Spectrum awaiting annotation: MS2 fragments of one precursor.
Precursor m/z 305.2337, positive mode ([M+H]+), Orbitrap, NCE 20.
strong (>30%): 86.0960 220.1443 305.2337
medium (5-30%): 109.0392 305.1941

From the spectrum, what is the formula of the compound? C17H28N4O
Please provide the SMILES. Cc1[nH]ncc1C(=O)NCC1(N2CCCCC2)CCCCC1
